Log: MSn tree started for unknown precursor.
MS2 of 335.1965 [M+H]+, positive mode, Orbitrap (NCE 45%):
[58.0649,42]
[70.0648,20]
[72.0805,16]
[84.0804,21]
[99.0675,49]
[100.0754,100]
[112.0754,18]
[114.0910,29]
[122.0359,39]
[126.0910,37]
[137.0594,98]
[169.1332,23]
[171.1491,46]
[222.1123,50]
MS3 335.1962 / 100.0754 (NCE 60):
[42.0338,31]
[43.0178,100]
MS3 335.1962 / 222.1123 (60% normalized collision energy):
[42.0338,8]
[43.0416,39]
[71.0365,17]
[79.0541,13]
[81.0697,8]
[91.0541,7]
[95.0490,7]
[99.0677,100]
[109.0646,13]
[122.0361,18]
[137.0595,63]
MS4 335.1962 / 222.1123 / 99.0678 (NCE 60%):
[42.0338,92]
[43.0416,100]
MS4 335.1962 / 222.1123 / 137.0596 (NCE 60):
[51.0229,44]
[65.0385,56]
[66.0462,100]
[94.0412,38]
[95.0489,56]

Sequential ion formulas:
C18H27N2O4+, minus C13H17NO3 gives C5H10NO+
C18H27N2O4+, minus C6H11NO gives C12H16NO3+, minus C7H7O2 gives C5H9NO+
C18H27N2O4+, minus C6H11NO gives C12H16NO3+, minus C4H7NO gives C8H9O2+
Question: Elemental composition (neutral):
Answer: C18H26N2O4
Question: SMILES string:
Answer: COc1ccccc1OCC(=O)N1CCCN(C2CCOC2)CC1
